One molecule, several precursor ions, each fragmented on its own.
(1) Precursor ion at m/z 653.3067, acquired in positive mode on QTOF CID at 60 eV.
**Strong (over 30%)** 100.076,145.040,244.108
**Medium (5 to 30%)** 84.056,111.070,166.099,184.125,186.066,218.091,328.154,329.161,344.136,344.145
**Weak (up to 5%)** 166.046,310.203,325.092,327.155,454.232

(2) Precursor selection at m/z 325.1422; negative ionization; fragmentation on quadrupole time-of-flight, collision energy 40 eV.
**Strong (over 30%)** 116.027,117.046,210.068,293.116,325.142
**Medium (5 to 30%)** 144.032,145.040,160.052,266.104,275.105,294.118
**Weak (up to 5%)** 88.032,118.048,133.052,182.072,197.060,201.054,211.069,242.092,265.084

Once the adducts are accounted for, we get 326.1497 from 653.3067 as [2M+H]+; 326.1495 from 325.1422 as [M-H]-.
Question: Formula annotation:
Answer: C16H18N6O2
Question: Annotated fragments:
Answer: from the [2M+H]+ precursor, 244.108 C13H14N3O2+; 218.091 C11H12N3O2+; 145.040 C8H5N2O+; 100.076 C5H10NO+; 84.056 C3H6N3+
Question: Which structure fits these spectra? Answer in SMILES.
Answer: COC1CC(c2nncn2C)N(C(=O)c2n[nH]c3ccccc23)C1
